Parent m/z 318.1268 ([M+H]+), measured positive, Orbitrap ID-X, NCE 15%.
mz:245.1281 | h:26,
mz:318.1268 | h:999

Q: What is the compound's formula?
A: C16H19N3O2S
Q: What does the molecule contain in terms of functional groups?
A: amide, methoxy, thioether, benzene ring, pyrazole
Q: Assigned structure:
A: N(C(=O)COC)c1c2c(nn1-c1ccc(C)cc1C)CSC2
